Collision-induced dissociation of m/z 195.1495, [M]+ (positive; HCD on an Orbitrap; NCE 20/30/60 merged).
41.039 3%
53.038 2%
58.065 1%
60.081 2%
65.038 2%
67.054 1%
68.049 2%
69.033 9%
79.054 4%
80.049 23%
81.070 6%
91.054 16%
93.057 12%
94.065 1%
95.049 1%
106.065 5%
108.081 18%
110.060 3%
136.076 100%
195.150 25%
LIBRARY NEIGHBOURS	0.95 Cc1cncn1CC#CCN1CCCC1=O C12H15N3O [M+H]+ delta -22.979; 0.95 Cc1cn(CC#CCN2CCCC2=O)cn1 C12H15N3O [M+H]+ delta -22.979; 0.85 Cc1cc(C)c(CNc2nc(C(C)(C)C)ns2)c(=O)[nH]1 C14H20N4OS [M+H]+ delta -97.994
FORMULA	C11H19N2O+
NEUTRAL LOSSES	C3H9N (trimethylamine) to 136.076
GROUPS	lactam; quaternary ammonium; alkyne
SMILES	C[N+](C)(C)CC#CCN1CCCC1=O
NAME	Oxotremorine M
